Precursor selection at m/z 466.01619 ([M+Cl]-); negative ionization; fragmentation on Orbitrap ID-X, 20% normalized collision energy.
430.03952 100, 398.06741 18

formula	C17H19Cl2N3O4S
fragments	430.03952 C17H18Cl2N3O4S-
neutral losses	ClH (hydrogen chloride) to 430.03952
smiles	O=c1c(Cl)c(Cl)cnn1-c1ccc(S(=O)(=O)NC2CCC(CO)CC2)cc1
